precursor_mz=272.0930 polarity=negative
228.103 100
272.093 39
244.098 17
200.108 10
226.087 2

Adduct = [M-H]-
Formula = C15H15NO4
Fragments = 244.098 C14H14NO3-; 228.103 C14H14NO2-; 200.108 C13H14NO-
Neutral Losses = CO (carbon monoxide) to 244.098; CO2 (carbon dioxide) to 228.103
Rdbe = 9
Smiles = O=C(O)C1CCCCN1C(=O)c1coc2ccccc12
Instrument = Bruker timsTOF Pro 2
Collision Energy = 20 eV
Ccs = 164.6
